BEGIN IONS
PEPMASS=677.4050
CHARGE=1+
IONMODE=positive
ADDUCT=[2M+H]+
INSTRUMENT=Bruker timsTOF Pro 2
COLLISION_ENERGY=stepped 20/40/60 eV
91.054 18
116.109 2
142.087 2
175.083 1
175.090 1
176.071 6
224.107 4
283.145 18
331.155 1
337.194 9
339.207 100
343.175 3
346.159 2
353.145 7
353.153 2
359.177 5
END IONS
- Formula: C21H26N2O2
- What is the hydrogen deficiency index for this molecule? 10
- List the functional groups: amide; benzene ring
- Structure, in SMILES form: CCC(C)N(Cc1ccccc1)C(=O)c1ccc(CNC(C)=O)cc1
- Which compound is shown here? N-benzyl-N-(butan-2-yl)-4-(acetamidomethyl)benzamide
